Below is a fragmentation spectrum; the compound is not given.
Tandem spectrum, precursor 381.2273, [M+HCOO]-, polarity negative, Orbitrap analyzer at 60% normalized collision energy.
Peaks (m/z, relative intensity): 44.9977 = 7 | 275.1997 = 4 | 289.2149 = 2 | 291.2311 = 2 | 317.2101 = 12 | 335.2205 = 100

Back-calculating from [M+HCOO]-, 381.2273 - 44.9982 yields a neutral mass of 336.2291 Da.
Against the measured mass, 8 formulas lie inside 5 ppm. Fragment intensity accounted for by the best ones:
C15H33ClN4O2 -0.3 ppm, 91%
C18H34F2OS -2.2 ppm, 94%
C20H32O4 -2.9 ppm, 100%
C13H32N6O2S -4.9 ppm, 95%
Most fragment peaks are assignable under C20H32O4, so it is kept (-2.9 ppm, RDBE 5).
Interpreting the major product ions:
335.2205 C20H31O4-, loss of formic acid from the adduct (CH2O2)
317.2101 C20H29O3-, loss of CH4O3
275.1997 C18H27O2-, loss of C3H6O4
44.9977 CHO2-, loss of C20H32O4
Substructure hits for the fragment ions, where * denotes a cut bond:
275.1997 *C(C)CCC1C(=C)CCC2C(C)(C(=O)O)CCCC12C
From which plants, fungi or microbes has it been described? Pinus sylvestris, Pinus merkusii, Pinus nigra and 7 more
Identified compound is Dihydroagathic acid; C20H32O4; C=C1CCC2C(C)(C(=O)O)CCCC2(C)C1CCC(C)CC(=O)O
